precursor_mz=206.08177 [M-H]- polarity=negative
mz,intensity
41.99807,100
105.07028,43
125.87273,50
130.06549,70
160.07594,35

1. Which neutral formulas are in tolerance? C9H15F2NS (-1.4 ppm), C6H14ClN5O (+1.7 ppm), C11H13NO3 (-2.4 ppm), C5H14N5O2P (+2.6 ppm)
2. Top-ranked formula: C11H13NO3
3. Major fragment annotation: 160.07594 C10H10NO-; 130.06549 C9H8N-; 105.07028 C8H9-; 41.99807 CNO-
4. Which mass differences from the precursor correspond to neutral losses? CH2O2 (formic acid (or H2O + CO)) to 160.07594
5. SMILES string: Cc1ccc(C(=O)NCC(=O)O)cc1C
6. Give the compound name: 3,4-Dimethylhippuric acid
7. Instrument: Orbitrap ID-X
8. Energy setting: NCE 60
